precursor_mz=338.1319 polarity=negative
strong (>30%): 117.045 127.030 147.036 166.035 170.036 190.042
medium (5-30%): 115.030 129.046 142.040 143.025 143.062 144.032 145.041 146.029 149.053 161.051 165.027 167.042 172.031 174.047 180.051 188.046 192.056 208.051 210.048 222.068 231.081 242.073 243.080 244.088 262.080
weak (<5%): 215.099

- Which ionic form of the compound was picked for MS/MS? [M-H]-
- Formula: C16H19F2N3O3
- Deduced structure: O=C(NC1(CCO)CCOCC1)c1cccc2[nH]c(C(F)F)nc12
- MS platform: Bruker timsTOF Pro 2
- CE: 60 eV
- CCS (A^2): 173.1
